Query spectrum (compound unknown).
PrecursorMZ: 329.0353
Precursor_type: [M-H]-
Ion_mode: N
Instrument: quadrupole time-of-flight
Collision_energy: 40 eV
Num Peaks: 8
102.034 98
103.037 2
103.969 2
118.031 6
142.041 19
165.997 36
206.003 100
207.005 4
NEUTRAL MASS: 330.0423
PRECURSOR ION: C14H9N4O4S-
FRAGMENTS: 206.003 C8H4N3O2S-; 165.997 C7H4NO2S-; 102.034 C7H4N-
FORMULA: C14H10N4O4S
RDBE: 12
SMILES: Cc1occc1-c1nnc(NS(=O)(=O)c2cccc(C#N)c2)o1
NAME: 3-cyano-N-[5-(2-methylfuran-3-yl)-1,3,4-oxadiazol-2-yl]benzene-1-sulfonamide
